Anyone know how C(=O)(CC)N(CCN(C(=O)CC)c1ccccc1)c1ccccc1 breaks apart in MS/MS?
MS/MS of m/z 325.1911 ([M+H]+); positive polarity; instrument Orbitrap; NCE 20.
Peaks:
over 30%: 176.1070. 5 to 30%: 251.1542,269.1649.
